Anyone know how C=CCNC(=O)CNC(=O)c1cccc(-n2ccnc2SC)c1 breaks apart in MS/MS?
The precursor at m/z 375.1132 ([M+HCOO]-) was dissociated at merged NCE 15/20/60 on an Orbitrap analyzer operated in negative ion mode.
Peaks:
STRONG, >30%: 329.1071
MEDIUM, 5-30%: 41.9982 / 97.9937 / 113.0173
